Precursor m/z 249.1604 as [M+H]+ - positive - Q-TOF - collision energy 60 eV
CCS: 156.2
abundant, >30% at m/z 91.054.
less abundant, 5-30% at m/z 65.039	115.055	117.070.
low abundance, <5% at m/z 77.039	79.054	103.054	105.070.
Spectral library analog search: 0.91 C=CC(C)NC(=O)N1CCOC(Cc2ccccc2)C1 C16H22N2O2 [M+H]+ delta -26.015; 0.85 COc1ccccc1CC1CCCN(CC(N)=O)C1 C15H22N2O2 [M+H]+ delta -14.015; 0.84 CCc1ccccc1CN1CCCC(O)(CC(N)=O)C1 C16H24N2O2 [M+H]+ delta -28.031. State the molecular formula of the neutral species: C14H20N2O2. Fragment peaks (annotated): 117.070 C9H9+, 115.055 C9H7+, 105.070 C8H9+, 103.054 C8H7+, 91.054 C7H7+, 77.039 C6H5+. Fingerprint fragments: 91.054 = benzyl/tropylium; 77.039 = phenyl. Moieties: alcohol; urea; benzene ring. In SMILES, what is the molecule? C=C(C)CNC(=O)NC(CO)Cc1ccccc1.
